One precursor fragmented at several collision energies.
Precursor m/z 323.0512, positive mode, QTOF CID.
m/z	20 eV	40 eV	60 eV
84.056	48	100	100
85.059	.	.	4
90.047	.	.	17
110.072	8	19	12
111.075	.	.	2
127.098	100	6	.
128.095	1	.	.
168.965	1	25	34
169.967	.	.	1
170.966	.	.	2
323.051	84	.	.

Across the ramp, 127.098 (C5H11N4+) is the base peak at the low end and 84.056 (C3H6N3+) at the high end.
adduct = [M+H]+
fragments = 168.965 C7H6Br+, 127.098 C5H11N4+, 110.072 C5H8N3+, 90.047 C7H6+, 84.056 C3H6N3+
formula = C13H15BrN4O
smiles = c1nnc(C(C)NC(=O)Cc2cccc(Br)c2)n1C
